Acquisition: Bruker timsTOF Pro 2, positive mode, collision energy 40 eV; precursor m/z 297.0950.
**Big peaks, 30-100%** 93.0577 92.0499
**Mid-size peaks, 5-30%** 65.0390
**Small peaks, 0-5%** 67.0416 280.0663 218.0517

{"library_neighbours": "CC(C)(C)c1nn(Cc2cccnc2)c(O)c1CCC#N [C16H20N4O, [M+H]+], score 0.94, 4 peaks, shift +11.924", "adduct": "[M+H]+", "candidate_formulas": "C16H10F2N4 (+1.3 ppm), C9H16F4O6 (-2.0 ppm), C13H17ClN4S (+5.0 ppm), C10H12F4N4O2 (-6.5 ppm), C9H13N8O2P (-7.4 ppm); 42 CHNOPSFCl formulas within 10 ppm", "formula": "C16H10F2N4", "fragments": "92.0499 C6H6N+", "groups": "nitrile, benzene ring, pyridine, aryl fluoride", "smiles": "N#Cc1cnc2c(F)cc(F)cc2c1NCc1cccnc1", "name": "6,8-difluoro-4-{[(pyridin-3-yl)methyl]amino}quinoline-3-carbonitrile"}
